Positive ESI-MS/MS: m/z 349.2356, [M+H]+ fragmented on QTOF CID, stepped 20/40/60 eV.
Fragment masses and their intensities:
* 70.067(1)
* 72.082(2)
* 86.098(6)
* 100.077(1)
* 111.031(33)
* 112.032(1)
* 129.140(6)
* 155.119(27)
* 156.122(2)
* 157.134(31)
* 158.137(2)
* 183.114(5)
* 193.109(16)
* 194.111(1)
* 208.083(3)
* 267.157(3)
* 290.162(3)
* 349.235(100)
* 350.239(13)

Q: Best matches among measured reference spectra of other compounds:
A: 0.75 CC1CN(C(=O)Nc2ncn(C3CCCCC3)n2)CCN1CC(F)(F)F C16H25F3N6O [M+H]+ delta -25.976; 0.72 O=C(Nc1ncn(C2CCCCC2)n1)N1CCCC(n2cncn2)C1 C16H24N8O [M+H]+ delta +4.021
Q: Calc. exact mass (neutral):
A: 348.2274
Q: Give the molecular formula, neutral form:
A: C17H28N6O2
Q: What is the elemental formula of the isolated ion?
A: C17H29N6O2+
Q: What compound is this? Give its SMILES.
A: CCCN1CCCN(C(=O)Nc2ncn(C3CCCCC3)n2)CC1=O
